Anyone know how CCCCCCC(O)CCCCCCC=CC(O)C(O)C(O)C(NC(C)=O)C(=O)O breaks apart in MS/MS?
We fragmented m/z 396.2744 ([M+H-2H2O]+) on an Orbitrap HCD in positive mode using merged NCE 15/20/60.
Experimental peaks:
- (55.054 497) C4H7+
- (58.029 342) C2H4NO+
- (60.044 370) C2H6NO+
- (67.054 716) C5H7+
- (69.070 337) C5H9+
- (79.054 424) C6H7+
- (81.070 510) C6H9+
- (91.054 329) C7H7+
- (93.070 298) C7H9+
- (95.085 317) C7H11+
- (124.039 480) C6H6NO2+
- (257.227 1000)
- (261.222 711) C18H29O+
- (292.264 527)
- (301.217 551)
- (318.243 708)
- (334.275 469) C21H36NO2+
- (336.254 695) C20H34NO3+
- (360.254 473) C22H34NO3+
- (378.265 551) C22H36NO4+
